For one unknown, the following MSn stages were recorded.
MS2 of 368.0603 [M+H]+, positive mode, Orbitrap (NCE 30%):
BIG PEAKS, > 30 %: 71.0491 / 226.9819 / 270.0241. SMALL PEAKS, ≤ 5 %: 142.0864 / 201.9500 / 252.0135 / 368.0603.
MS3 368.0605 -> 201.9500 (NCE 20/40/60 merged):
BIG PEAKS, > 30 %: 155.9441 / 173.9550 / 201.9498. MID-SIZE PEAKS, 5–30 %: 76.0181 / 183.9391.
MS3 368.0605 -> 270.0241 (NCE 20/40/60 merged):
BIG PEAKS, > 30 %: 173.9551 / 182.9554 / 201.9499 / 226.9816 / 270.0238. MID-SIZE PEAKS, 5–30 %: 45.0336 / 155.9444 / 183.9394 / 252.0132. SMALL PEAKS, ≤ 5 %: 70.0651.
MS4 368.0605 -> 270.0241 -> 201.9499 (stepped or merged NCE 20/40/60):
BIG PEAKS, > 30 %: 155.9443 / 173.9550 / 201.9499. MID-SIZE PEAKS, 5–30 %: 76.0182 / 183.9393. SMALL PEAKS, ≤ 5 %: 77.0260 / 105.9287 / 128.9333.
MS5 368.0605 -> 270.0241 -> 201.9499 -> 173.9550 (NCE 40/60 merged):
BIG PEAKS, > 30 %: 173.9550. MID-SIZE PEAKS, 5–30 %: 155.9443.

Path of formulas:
C15H19BrN3O3+ -(C5H6O2)-> C10H13BrN3O+
Which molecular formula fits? C15H18BrN3O3
Give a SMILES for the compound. O=C(c1ccc(Br)cn1)N1CCN(C(=O)C2CCCO2)CC1
Which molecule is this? 1-(5-bromopyridine-2-carbonyl)-4-(oxolane-2-carbonyl)piperazine
